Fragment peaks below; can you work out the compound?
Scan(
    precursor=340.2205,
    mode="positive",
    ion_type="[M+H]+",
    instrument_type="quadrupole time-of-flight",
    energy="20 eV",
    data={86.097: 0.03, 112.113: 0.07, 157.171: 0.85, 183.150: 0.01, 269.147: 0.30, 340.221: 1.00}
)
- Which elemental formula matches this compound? C18H27F2N3O
- What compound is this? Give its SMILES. C1CCN(CCCN(CC)C(=O)NCCc2ccc(F)cc2F)C1
- So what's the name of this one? 1-[2-(2,4-difluorophenyl)ethyl]-3-ethyl-3-[3-(pyrrolidin-1-yl)propyl]urea
